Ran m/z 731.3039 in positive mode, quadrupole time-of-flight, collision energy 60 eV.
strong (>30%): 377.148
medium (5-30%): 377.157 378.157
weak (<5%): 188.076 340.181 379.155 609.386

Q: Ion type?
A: [2M+Na]+
Q: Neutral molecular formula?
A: C20H22N2O4
Q: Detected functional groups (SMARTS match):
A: ester; amide; methoxy; aniline nitrogen; benzene ring
Q: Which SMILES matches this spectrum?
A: COC(=O)c1cccc2c1CCCN2Cc1cccc(OCC(N)=O)c1
Q: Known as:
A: methyl 1-{[3-(carbamoylmethoxy)phenyl]methyl}-1,2,3,4-tetrahydroquinoline-5-carboxylate
